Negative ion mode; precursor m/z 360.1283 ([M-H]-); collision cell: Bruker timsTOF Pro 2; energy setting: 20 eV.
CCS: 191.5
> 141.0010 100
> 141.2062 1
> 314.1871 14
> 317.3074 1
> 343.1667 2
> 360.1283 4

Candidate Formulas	C19H23NO4S (+2.2 ppm), C15H23NO9 (-4.7 ppm), C9H22ClF2N9S (-5.5 ppm), C10H23N3O11 (+6.4 ppm), C10H22F3N7S2 (+7.1 ppm); 79 CHNOPSFCl formulas within 10 ppm
Formula	C19H23NO4S
Fragments	141.0010 C6H5O2S-
Groups	amide; sulfone; benzene ring; furan
Smiles	CC1CCCCC1NC(=O)c1ccc(CS(=O)(=O)c2ccccc2)o1
Name	5-[(benzenesulfonyl)methyl]-N-(2-methylcyclohexyl)furan-2-carboxamide
